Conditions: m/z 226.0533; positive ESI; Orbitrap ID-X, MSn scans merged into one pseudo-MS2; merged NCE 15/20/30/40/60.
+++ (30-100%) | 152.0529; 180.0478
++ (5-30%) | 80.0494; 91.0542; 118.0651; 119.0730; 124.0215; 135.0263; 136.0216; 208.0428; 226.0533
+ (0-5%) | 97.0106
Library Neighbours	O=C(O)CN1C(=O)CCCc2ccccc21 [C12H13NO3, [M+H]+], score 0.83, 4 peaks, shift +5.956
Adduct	[M+H]+
Candidate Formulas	C10H11NO3S (+0.3 ppm), C8H13F2NS2 (+1.2 ppm), C11H4FN5 (+4.2 ppm); 7 CHNOPSFCl formulas within 5 ppm
Formula	C10H11NO3S
Smiles	C1CCc2sccc2N(CC(=O)O)C1=O
